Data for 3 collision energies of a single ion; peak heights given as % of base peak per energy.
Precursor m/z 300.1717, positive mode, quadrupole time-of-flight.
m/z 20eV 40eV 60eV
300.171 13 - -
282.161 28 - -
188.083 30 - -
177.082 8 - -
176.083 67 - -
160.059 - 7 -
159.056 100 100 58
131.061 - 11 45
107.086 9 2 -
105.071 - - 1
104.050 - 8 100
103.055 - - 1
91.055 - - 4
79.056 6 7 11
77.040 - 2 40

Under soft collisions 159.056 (C9H7N2O+) leads; under hard collisions 104.050 (C7H6N+) leads.
{"adduct": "[M+H]+", "fragments": "282.161 C17H20N3O+, 188.083 C10H10N3O+, 176.083 C9H10N3O+, 159.056 C9H7N2O+, 131.061 C8H7N2+, 104.050 C7H6N+, 79.056 C6H7+, 77.040 C6H5+", "formula": "C17H21N3O2", "smiles": "Cc1cc(C(=O)N2CCC(O)C23CCCC3)c2n[nH]cc2c1"}
